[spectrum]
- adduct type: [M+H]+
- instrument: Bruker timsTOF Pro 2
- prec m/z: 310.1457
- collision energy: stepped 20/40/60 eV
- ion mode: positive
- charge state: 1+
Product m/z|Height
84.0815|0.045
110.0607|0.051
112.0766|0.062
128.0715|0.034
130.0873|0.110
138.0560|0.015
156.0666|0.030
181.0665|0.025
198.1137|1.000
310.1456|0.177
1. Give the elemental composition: C16H20FNO4
2. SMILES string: C1(C(=O)O)CCN(C(=O)CCCOc2ccc(F)cc2)CC1
3. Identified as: 1-[4-(4-fluorophenoxy)butanoyl]piperidine-4-carboxylic acid
